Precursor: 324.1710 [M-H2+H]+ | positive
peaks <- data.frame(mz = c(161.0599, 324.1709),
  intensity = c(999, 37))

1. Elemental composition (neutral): C19H23N3O2
2. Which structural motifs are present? methoxy, tertiary amine, benzene ring, pyrrolidine, furan, pyrazole
3. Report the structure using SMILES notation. COc1ccc2oc(CN3CCC(Cc4cnn(C)c4)C3)cc2c1
4. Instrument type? Bruker timsTOF Pro 2
5. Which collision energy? 20 eV
6. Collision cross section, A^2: 180.0
